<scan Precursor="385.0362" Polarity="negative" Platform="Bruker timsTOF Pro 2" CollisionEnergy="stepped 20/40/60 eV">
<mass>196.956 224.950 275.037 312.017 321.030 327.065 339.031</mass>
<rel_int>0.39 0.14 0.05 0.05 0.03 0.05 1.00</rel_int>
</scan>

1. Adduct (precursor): [M+HCOO]-
2. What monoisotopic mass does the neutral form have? 340.0381
3. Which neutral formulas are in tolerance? C15H14Cl2N2O3 (-0.4 ppm), C12H10F2N6S2 (+1.0 ppm), C13H9F5O5 (+2.9 ppm), C7H16F3N4O2PS2 (-7.2 ppm); 134 CHNOPSFCl formulas within 10 ppm
4. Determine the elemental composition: C15H14Cl2N2O3
5. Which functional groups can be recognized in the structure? amide; benzene ring; pyrrolidine; furan; aryl chloride
6. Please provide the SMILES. NC(=O)C1CCCN1C(=O)Cc1coc2c(Cl)c(Cl)ccc12
